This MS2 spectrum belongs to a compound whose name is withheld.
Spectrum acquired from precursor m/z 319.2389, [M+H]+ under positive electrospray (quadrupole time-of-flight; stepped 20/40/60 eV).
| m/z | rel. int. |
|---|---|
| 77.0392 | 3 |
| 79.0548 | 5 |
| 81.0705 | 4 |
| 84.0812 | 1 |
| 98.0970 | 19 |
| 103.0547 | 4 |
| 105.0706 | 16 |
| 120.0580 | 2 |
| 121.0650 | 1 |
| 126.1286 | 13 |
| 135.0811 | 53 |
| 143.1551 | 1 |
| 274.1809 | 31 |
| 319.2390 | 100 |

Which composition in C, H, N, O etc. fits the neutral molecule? C19H30N2O2. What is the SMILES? O=C(CC(C)c1ccccc1OC)NC1CCCCC1N(C)C.
